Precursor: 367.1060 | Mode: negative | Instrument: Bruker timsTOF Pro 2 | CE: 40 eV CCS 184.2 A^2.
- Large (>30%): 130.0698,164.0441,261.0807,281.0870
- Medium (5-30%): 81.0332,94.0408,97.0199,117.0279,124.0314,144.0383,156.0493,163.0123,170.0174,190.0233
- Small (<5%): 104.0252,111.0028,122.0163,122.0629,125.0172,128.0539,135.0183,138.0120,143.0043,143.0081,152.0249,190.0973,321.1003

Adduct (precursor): [M+HCOO]-. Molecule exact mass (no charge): 322.1075. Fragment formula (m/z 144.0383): C5H4F2N3-. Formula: C12H17F3N4OS. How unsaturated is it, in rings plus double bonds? 5. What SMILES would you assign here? CC1(CNC(=O)Nc2cnn(CC(F)(F)F)c2)CCCS1.
